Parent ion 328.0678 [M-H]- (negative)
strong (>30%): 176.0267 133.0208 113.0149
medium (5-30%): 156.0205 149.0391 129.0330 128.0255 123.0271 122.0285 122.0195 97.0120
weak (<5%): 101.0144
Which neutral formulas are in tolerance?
C15H12FN5OS (+1.3 ppm), C20H9F2N3 (-4.2 ppm), C14H17ClFN3OS (-4.3 ppm), C12H10F3N5O3 (+4.6 ppm), C11H18ClF2N3O2S (-7.8 ppm); 72 CHNOPSFCl formulas within 10 ppm
Deduce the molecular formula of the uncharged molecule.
C15H12FN5OS
Can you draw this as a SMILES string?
O=C(Nc1cc(-n2cnnn2)ccc1F)c1sccc1C1CC1
Instrument:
Bruker timsTOF Pro 2
Energy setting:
60 eV
CCS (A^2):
177.0
